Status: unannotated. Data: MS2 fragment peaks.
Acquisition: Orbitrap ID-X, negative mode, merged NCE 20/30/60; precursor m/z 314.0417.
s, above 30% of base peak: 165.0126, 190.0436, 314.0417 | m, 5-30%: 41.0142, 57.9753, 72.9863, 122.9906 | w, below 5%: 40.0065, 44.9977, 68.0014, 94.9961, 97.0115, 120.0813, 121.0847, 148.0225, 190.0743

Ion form [M-H]-; neutral M computed as 314.0417 + 1.0073 = 315.0490.
Candidate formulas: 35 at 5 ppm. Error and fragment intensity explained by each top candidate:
C12H11F2N3O3S +0.2 ppm, 99%
C7H12ClF2N7OS +2.9 ppm, 98%
C15H13N3OS2 -3.3 ppm, 98%
C15H10FN3O2S +3.8 ppm, 98%
C7H15ClFN7S2 -4.2 ppm, 97%
Parsimony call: C15H13N3OS2 (-3.3 ppm, RDBE 11) beats C12H11F2N3O3S, which covers the fragments equally but needs more heteroatom kinds.
Fragments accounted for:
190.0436 C9H8N3S-, loss of C6H4OS
122.9906 C6H3OS-, loss of C9H9N3S
Portions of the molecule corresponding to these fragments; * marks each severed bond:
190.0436 *Nc1nnc(Cc2ccccc2)s1
122.9906 *C(=O)Cc1cccs1
The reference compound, O=C(Cc1cccs1)Nc1nnc(Cc2ccccc2)s1, has the formula C15H13N3OS2.
